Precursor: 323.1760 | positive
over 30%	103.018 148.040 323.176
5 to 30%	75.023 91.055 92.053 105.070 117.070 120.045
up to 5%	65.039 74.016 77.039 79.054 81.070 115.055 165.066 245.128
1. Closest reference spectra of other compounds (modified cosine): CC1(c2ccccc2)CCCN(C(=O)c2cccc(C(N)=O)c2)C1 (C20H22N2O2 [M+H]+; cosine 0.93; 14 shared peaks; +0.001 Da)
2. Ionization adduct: [M+H]+
3. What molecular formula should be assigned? C20H22N2O2
4. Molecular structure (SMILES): CC1(c2ccccc2)CCCN(C(=O)c2ccc(C(N)=O)cc2)C1
5. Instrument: Bruker timsTOF Pro 2
6. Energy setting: 20/40/60 eV combined
7. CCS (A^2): 180.7
